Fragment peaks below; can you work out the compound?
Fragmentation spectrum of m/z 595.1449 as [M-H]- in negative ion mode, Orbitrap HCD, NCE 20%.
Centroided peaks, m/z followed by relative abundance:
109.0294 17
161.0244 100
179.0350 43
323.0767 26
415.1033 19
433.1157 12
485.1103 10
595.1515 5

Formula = C30H28O13
Smiles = C(=CC1(O)C=CC(=O)C=C1)C(=O)OC1C(O)C(COC(=O)C=CC2(O)C=CC(=O)C=C2)OC(Oc2ccc(O)cc2)C1O
